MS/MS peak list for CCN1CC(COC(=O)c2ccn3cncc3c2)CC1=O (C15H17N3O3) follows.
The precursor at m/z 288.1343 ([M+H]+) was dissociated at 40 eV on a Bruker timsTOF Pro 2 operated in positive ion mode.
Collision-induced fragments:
80.0493:4[C5H6N+] 92.0497:4[C6H6N+] 108.0446:6[C6H6NO+] 117.0450:9[C7H5N2+] 120.0448:4[C7H6NO+] 136.0397:100[C7H6NO2+] 145.0401:17[C8H5N2O+] 163.0505:72[C8H7N2O2+]
